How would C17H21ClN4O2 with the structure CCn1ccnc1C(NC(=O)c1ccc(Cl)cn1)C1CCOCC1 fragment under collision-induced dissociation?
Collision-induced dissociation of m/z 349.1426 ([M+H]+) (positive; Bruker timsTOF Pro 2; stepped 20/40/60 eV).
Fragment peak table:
s [> 30 %]: [163.1239 193.1344 349.1432]
m [5–30 %]: [109.0770 110.0846 133.0770 135.0925 147.0926 161.1081 175.1240]
w [≤ 5 %]: [81.0462 82.0535 119.0613 120.0689 148.0998 165.1392]
